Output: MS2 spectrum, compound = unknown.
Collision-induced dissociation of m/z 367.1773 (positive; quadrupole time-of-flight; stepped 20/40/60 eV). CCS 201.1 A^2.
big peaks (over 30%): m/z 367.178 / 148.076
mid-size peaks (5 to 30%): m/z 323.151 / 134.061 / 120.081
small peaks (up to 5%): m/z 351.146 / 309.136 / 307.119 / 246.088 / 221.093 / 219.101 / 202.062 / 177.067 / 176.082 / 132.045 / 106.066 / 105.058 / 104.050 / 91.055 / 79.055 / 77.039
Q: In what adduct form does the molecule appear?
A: [M+H]+
Q: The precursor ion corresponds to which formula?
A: C20H23N4O3+
Q: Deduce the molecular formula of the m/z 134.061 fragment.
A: C8H8NO+
Q: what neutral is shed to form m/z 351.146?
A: CH4
Q: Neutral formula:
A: C20H22N4O3
Q: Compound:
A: 4-(dimethylamino)-N-[2-(morpholin-4-yl)-1,3-benzoxazol-5-yl]benzamide
Q: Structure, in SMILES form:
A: CN(C)c1ccc(C(=O)Nc2ccc3oc(N4CCOCC4)nc3c2)cc1
